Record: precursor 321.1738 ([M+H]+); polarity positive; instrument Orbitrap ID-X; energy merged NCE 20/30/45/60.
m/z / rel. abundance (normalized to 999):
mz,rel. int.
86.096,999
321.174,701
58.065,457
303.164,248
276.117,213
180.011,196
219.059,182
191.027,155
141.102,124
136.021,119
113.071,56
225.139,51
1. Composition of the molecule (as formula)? C16H24N4OS
2. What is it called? N-(3-{[3-(dimethylamino)propyl]amino}propyl)-1,3-benzothiazole-2-carboxamide
3. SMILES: CN(C)CCCNCCCNC(=O)c1nc2ccccc2s1
